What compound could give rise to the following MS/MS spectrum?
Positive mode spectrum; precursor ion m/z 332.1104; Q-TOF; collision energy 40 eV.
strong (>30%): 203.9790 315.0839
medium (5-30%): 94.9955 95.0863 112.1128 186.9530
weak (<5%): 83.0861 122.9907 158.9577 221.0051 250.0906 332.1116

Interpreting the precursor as [M+H]+ gives M = 332.1104 - 1.0073, i.e. 331.1031 Da.
Entry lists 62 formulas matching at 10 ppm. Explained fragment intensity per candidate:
C13H19ClFN5S -0.8 ppm, 98%
C13H21N3O3S2 +2.1 ppm, 100%
C15H20Cl2FN3 +3.9 ppm, 98%
With C13H21N3O3S2, the peak at m/z 158.9577 becomes C5H3O2S2+; with C15H20Cl2FN3 it stays unassigned.
Looks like C13H21N3O3S2 is the answer: fragments fit, +2.1 ppm, RDBE 5.
So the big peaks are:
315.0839 C13H19N2O3S2+, loss of ammonia (H3N)
203.9790 C6H6NO3S2+, loss of C7H16N2
186.9530 C6H3O3S2+, loss of C7H19N3
112.1128 C7H14N+, loss of C6H8N2O3S2
95.0863 C7H11+, loss of C6H11N3O3S2
Fragments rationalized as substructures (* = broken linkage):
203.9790 *C(=O)c1cc(S(N)(=O)=O)c(C)s1
186.9530 *C(=O)c1cc(S(*)(=O)=O)c(C)s1
Compound: Cc1sc(C(=O)N2CCCC(C)C2CN)cc1S(N)(=O)=O; Formula: C13H21N3O3S2
